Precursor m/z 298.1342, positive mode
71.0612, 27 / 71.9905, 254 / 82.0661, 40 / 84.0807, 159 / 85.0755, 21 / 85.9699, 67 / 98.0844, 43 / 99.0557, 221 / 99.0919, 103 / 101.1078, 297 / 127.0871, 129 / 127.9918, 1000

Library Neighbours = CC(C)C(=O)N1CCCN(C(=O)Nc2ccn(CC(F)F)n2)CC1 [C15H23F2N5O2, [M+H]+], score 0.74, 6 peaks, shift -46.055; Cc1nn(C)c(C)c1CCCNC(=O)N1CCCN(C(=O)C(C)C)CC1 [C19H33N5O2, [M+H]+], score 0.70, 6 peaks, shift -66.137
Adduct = [M+H]+
Candidate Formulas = C10H24N3O3PS (-2.3 ppm), C12H19N5O2S (+3.3 ppm), C11H23NO6S (+7.8 ppm); 27 CHNOPSFCl formulas within 10 ppm
Formula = C12H19N5O2S
Smiles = CC(C)C(=O)N1CCCN(C(=O)Nc2cnns2)CC1
Instrument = Bruker timsTOF Pro 2
Collision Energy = 60 eV
